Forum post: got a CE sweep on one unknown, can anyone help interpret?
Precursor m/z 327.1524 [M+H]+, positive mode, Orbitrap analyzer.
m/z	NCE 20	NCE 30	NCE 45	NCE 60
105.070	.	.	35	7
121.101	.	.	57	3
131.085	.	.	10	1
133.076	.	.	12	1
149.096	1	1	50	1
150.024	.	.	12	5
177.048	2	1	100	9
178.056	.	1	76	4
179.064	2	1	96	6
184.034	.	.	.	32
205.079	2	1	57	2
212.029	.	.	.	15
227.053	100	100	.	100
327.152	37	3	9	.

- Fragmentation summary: 227.053 C14H11OS+, 212.029 C13H8OS+, 205.079 C11H13N2S+, 184.034 C12H8S+, 179.064 C9H11N2S+, 178.056 C9H10N2S+, 177.048 C9H9N2S+
- Candidate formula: C19H22N2OS
- Translate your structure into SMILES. Cc1ccc(Sc2ccccc2C(=O)N2CCN(C)CC2)cc1
